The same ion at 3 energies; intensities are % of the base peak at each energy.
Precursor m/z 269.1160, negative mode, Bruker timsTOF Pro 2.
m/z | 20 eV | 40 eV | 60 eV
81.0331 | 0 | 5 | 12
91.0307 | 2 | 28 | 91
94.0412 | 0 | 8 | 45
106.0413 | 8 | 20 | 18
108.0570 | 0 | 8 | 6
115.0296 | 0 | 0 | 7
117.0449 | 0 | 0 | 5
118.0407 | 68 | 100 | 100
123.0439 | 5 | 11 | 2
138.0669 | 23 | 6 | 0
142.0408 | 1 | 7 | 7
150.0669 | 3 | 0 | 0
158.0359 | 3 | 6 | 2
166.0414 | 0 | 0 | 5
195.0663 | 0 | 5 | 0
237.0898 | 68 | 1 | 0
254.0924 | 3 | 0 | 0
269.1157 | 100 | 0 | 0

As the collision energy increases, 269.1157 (C13H13N6O-) gives way to 118.0407 (C6H4N3-) as the dominant ion.
1. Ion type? [M-H]-
2. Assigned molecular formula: C13H14N6O
3. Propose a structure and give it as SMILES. COC1CC(c2ncn[nH]2)N(c2cc(C#N)ccn2)C1
